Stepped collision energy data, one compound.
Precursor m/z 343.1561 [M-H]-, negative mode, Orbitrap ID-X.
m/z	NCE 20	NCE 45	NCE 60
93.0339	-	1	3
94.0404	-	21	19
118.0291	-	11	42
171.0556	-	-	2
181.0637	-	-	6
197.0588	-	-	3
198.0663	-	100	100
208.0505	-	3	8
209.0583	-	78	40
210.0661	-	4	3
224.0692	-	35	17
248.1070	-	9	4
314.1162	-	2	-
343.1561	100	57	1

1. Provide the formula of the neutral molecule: C21H20N4O
2. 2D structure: CCc1cccc(C)c1Nc1c(-c2ccccc2O)nc2cnccn12
3. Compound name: 2-{3-[(2-ethyl-6-methylphenyl)amino]imidazo[1,2-a]pyrazin-2-yl}phenol
